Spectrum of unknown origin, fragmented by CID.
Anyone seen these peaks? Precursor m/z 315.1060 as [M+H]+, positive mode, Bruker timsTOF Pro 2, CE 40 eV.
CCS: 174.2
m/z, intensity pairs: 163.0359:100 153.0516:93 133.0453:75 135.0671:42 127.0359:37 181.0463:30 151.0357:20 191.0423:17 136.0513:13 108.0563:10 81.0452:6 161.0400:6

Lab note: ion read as [M+H]+, so M = 315.1060 - 1.0073 = 314.0987 Da.
Mass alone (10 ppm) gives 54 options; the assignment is C16H12F2N4O, error +2.6 ppm, RDBE 12.
Assign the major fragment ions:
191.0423 C10H5F2N2+, loss of C6H8N2O
153.0516 C9H7F2+, loss of C7H6N4O
151.0357 C9H5F2+, loss of C7H8N4O
133.0453 C9H6F+, loss of C7H7FN4O
127.0359 C7H5F2+, loss of C9H8N4O
81.0452 C4H5N2+, loss of C12H8F2N2O
The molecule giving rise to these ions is Fc1ccc(C2CC2c2nc(-c3ncncc3C)no2)c(F)c1 (C16H12F2N4O).
